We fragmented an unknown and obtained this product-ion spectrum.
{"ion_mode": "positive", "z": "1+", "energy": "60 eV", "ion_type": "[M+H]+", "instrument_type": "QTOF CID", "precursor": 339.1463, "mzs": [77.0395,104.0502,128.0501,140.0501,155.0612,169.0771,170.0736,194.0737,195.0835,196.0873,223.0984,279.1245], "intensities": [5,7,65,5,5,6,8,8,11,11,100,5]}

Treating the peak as [M+H]+ leaves a neutral of 339.1463 - 1.0073 = 338.1390 Da.
Mass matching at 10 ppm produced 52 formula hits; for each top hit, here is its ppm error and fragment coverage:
C16H23N2O4P -1.5 ppm, 93%
C18H18N4O3 +3.4 ppm, 95%
C16H15FN8 -4.0 ppm, 89%
C12H19N8O2P +6.4 ppm, 95%
Fragment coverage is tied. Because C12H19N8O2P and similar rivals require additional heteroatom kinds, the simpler C18H18N4O3 is chosen (+3.4 ppm; RDBE 12).
Peak-by-peak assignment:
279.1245 C16H15N4O+, loss of C2H4O2
223.0984 C13H11N4+, loss of C5H8O3
196.0873 C12H10N3+, loss of C6H9NO3
194.0737 C12H8N3+, loss of C6H11NO3
77.0395 C6H5+, loss of C12H14N4O3; phenyl
Substructure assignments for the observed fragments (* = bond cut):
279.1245 *OC1(*)CCN(c2cc(-c3ccccc3)nc3ccnn23)C1
196.0873 *c1cc(-c2ccccc2)nc2ccnn12
194.0737 *c1cc(-c2ccccc2)nc2ccnn12
77.0395 *c1ccccc1
The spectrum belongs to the C18H18N4O3 compound COC1(C(=O)O)CCN(c2cc(-c3ccccc3)nc3ccnn23)C1.
